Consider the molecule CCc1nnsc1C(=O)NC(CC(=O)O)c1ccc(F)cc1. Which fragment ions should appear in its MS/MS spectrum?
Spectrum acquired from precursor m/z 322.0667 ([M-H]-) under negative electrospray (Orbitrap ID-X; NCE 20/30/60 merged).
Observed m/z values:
41.9982 100
85.0115 56
322.0663 50
208.0408 22
69.9882 12
165.0351 10
128.0170 9
68.0501 7
